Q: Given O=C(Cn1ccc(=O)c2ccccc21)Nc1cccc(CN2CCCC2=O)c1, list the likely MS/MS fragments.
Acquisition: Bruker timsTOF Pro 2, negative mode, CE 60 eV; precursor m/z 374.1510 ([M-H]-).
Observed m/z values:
m=102.0352;h=8[C7H4N-]  m=128.0519;h=14[C9H6N-]
m=144.0458;h=100[C9H6NO-]  m=157.0532;h=14[C10H7NO-]
m=158.0612;h=17[C10H8NO-]  m=184.0391;h=2[C11H6NO2-]
CCS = 198.1
